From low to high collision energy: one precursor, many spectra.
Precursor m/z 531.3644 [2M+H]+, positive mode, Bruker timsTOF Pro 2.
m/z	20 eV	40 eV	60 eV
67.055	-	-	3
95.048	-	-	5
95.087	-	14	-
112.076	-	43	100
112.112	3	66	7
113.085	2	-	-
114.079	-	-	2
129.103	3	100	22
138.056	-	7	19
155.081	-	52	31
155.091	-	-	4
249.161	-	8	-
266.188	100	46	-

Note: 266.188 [C14H24N3O2+] is the top peak at low CE, replaced by 112.076 [C6H10NO+] once the energy is high.
Main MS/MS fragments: 266.188 C14H24N3O2+; 155.081 C7H11N2O2+; 138.056 C7H8NO2+; 129.103 C6H13N2O+; 112.112 C7H14N+; 112.076 C6H10NO+; 95.087 C7H11+. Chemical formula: C14H23N3O2. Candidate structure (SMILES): C1CC2CC(NC(=O)NC3CCC(C(N)=O)C3)C2C1. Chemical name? rac-(1R,3S)-3-[({bicyclo[3.2.0]heptan-6-yl}carbamoyl)amino]cyclopentane-1-carboxamide.
